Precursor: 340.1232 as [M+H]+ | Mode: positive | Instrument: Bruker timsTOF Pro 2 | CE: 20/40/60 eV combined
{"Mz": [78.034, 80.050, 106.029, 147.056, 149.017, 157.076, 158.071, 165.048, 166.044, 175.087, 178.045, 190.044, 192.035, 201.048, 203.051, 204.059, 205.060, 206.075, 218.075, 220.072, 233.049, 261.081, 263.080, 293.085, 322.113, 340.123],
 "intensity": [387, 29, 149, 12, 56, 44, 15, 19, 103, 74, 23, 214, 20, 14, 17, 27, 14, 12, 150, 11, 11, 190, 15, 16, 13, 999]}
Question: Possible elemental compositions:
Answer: C17H17N5OS (+1.6 ppm), C8H17F4N5O5 (-1.9 ppm), C13H23ClFN3O2S (-7.2 ppm), C17H14FN5O2 (+8.2 ppm); 64 CHNOPSFCl formulas within 10 ppm
Question: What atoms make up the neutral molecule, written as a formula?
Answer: C17H17N5OS
Question: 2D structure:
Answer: Cc1csc2ncnc(NC3CCN(C(=O)c4ccccn4)C3)c12
Question: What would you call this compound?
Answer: N-{5-methylthieno[2,3-d]pyrimidin-4-yl}-1-(pyridine-2-carbonyl)pyrrolidin-3-amine
